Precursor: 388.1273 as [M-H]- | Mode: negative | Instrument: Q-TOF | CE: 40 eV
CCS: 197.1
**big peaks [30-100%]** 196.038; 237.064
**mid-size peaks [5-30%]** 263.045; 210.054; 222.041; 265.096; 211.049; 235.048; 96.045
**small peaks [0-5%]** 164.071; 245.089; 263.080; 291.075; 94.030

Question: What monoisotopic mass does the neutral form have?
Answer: 389.1351
Question: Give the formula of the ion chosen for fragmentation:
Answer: C20H17F3N3O2-
Question: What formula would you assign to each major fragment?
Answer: 263.045 C13H6F3N2O-; 237.064 C12H8F3N2-; 222.041 C11H5F3N2-; 210.054 C11H7F3N-; 196.038 C10H5F3N-
Question: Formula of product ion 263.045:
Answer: C13H6F3N2O-
Question: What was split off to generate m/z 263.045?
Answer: C7H11NO
Question: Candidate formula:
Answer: C20H18F3N3O2
Question: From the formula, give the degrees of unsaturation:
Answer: 12
Question: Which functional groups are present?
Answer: amide, benzene ring, pyridine, pyrrolidine, furan, trifluoromethyl
Question: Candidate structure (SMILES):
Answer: O=C(NCc1ccco1)C1CCCN1c1ccnc2cc(C(F)(F)F)ccc12
